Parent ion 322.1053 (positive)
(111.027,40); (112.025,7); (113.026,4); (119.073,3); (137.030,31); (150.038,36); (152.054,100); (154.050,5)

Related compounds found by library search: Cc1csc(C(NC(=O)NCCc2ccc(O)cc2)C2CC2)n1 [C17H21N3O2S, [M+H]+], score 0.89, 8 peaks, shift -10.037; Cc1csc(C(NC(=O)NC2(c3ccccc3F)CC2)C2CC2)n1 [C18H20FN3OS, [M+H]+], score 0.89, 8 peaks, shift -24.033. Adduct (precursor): [M+H]+. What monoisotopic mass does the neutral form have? 321.0970. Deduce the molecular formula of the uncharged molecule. C15H19N3OS2. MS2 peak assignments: 152.054 C8H10NS+; 150.038 C8H8NS+; 111.027 C6H7S+. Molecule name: 3-[cyclopropyl(4-methyl-1,3-thiazol-2-yl)methyl]-1-[(3-methylthiophen-2-yl)methyl]urea. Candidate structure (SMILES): C1CC1C(NC(=O)NCc1sccc1C)c1nc(C)cs1. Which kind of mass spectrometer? Bruker timsTOF Pro 2. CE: 40 eV. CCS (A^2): 172.3.
